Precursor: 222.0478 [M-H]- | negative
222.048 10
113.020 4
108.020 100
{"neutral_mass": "223.0557", "formula": "C10H7F2N3O", "fragments": "113.020 C6H3F2-; 108.020 C4H2N3O-", "name": "CRAC intermediate 1", "smiles": "O=C(Nc1ccn[nH]1)c1c(F)cccc1F", "instrument": "Orbitrap ID-X", "collision_energy": "15% (normalized)"}
